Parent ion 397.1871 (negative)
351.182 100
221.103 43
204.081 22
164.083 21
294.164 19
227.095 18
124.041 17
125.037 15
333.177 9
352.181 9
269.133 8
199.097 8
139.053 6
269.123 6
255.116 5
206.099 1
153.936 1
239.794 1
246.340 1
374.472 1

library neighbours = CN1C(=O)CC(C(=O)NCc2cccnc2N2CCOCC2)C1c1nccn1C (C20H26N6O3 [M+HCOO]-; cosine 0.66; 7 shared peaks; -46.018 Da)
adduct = [M+HCOO]-
formula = C20H24N4O2
smiles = CN1C(=O)CC(C(=O)NC2(C)Cc3ccccc3C2)C1c1nccn1C
instrument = Bruker timsTOF Pro 2
collision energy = 40 eV
ccs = 196.7
